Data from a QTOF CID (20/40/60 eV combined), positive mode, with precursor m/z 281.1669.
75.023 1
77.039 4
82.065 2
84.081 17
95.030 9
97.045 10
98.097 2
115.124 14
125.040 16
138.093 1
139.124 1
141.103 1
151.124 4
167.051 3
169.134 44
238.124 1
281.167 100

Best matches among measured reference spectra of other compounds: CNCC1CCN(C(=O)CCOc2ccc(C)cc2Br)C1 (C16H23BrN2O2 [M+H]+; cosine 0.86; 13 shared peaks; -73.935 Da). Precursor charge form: [M+H]+. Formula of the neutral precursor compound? C15H21FN2O2. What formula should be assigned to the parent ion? C15H22FN2O2+. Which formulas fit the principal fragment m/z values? 169.134 C9H17N2O+, 125.040 C7H6FO+, 115.124 C6H15N2+, 97.045 C6H6F+, 84.081 C5H10N+. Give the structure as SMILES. CNCC1CCN(C(=O)CCOc2ccccc2F)C1.
